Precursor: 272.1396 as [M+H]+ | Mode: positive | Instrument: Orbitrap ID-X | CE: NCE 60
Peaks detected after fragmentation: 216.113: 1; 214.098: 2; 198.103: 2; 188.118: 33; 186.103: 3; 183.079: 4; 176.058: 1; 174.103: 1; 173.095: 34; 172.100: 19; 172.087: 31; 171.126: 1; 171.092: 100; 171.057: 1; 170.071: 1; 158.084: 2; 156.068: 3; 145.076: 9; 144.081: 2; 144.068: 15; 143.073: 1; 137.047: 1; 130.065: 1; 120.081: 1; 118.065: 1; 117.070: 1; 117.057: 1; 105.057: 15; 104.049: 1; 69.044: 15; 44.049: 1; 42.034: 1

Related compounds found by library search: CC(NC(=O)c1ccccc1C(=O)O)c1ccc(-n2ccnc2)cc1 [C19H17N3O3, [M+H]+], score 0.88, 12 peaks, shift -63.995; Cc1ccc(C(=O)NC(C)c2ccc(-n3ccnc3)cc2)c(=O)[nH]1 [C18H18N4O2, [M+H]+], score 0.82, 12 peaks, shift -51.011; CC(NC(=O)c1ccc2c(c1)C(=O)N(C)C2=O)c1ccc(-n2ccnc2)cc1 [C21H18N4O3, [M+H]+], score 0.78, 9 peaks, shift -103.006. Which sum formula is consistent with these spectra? C15H17N3O2. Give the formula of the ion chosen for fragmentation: C15H18N3O2+. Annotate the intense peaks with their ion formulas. 188.118 C11H14N3+, 173.095 C10H11N3+, 172.100 C11H12N2+, 172.087 C10H10N3+, 171.092 C11H11N2+. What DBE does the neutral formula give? 9. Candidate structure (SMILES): CC(NC(=O)C1(O)CC1)c1ccc(-n2ccnc2)cc1.
